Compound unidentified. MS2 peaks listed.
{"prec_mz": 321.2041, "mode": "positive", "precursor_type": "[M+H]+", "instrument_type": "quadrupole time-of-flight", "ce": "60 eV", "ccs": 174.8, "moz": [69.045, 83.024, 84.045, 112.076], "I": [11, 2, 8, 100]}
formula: C15H24N6O2
smiles: Cc1noc(C2C(C)OCCN2Cc2ncnn2CC(C)C)n1
